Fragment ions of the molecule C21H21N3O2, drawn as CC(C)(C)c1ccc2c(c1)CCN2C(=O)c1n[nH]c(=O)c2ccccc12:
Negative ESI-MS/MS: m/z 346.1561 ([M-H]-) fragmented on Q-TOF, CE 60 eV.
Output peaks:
# +++ (> 30 %)
145.0408,156.0817,172.1132,330.1264
# ++ (5–30 %)
88.0327,116.0264,157.0891,158.0973,174.1290
# + (≤ 5 %)
102.0352,117.0450,173.0344,246.1298,256.1138,258.1287,274.1233
